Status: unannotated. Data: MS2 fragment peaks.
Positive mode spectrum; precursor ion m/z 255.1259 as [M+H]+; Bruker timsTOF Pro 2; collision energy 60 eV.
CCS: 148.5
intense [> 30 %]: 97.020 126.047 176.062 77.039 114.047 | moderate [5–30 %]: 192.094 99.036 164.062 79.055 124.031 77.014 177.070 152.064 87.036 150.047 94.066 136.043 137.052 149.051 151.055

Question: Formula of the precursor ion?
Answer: C11H16FN4O2+
Question: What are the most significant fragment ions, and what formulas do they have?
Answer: 192.094 C10H11FN3+, 176.062 C9H7FN3+, 126.047 C5H5FN3+, 114.047 C4H5FN3+, 97.020 C4H2FN2+
Question: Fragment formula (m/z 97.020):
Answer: C4H2FN2+
Question: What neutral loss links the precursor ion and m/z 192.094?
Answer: CH5NO2
Question: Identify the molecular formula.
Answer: C11H15FN4O2
Question: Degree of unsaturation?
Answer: 6
Question: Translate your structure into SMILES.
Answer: NC(=O)CC1(O)CCCN(c2ncc(F)cn2)C1
Question: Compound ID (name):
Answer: 2-[1-(5-fluoropyrimidin-2-yl)-3-hydroxypiperidin-3-yl]acetamide
